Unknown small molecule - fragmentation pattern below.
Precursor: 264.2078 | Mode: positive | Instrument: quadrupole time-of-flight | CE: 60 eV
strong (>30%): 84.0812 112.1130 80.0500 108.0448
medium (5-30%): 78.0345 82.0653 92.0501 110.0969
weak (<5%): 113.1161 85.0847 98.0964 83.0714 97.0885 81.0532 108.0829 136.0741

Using [M+H]+, the arithmetic 264.2078 - 1.0073 gives 263.2005 Da for M.
Formula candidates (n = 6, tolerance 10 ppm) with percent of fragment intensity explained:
C12H26FN3O2 -1.5 ppm, 59%
C15H25N3O +2.9 ppm, 97%
C8H22FN9 +8.8 ppm, 64%
Only C15H25N3O explains m/z 108.0829, assigning it to C7H10N+; C8H22FN9 does not.
Selected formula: C15H25N3O (error +2.9 ppm, RDBE 5).
Fragment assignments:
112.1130 C7H14N+, loss of C8H12N2O
108.0448 C6H6NO+, loss of C9H20N2
92.0501 C6H6N+, loss of C9H20N2O
84.0812 C5H10N+, loss of C10H16N2O; tetrahydropyridinium (piperidine type)
82.0653 C5H8N+, loss of C10H18N2O
80.0500 C5H6N+, loss of C10H20N2O
78.0345 C5H4N+, loss of C10H22N2O
Give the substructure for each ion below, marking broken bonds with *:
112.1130 *C1CCCN(CC)C1
92.0501 *Cc1cccnc1*
82.0653 *C1CCCN(*)C1
78.0345 *c1cccnc1*
Spectrum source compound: n1cccc(CNC2CCCN(CC)C2)c1OCC, C15H25N3O.
